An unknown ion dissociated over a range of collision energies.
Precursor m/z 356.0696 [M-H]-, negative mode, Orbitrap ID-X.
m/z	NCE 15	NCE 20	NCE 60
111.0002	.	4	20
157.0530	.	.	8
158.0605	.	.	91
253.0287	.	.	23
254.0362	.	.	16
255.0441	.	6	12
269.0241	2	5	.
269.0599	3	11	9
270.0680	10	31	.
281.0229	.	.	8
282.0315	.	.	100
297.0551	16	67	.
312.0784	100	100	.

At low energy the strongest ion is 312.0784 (C18H15ClNO2-), but at high energy 282.0315 (C16H9ClNO2-) outgrows it.
Formula	C19H16ClNO4
Class	Organoheterocyclic compounds > Indoles and derivatives > Benzoylindoles
Name	indomethacin
Smiles	COc1ccc2c(c1)c(CC(=O)O)c(C)n2C(=O)c1ccc(Cl)cc1
